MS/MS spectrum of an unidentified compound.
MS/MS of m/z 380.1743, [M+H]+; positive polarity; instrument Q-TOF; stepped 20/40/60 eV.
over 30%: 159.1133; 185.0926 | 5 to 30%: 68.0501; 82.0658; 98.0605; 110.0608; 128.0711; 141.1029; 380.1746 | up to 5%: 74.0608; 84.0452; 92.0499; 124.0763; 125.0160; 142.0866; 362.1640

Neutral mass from [M+H]+: 380.1743 - 1.0073 = 379.1670 Da.
Taking C19H26ClN3O3 from the 77 candidates at 10 ppm (+2.0 ppm error, RDBE 8).
Candidate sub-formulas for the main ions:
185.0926 C8H13N2O3+, loss of C11H14ClN
159.1133 C7H15N2O2+, loss of C12H12ClNO
128.0711 C6H10NO2+, loss of C13H17ClN2O
110.0608 C6H8NO+, loss of C13H19ClN2O2
68.0501 C4H6N+, loss of C15H21ClN2O3
Explained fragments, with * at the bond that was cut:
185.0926 *C(=O)N1CC(O)C(CC(=O)NC)C1
159.1133 *N1CC(O)C(CC(=O)NC)C1
110.0608 *C(=O)NCC1CC(*)C1
Note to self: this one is CNC(=O)CC1CN(C(=O)NCC2CC(c3ccc(Cl)cc3)C2)CC1O, C19H26ClN3O3.
This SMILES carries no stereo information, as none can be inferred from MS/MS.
